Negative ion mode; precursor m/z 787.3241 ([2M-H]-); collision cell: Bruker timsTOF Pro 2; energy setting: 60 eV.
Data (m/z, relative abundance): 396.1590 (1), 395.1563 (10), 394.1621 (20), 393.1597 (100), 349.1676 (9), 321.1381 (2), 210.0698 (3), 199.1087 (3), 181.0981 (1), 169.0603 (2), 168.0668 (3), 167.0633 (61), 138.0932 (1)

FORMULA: C20H27ClN2O4
SMILES: CC(C)C(C(=O)NC1CCN(C(C(=O)O)C(C)C)C1=O)c1cccc(Cl)c1
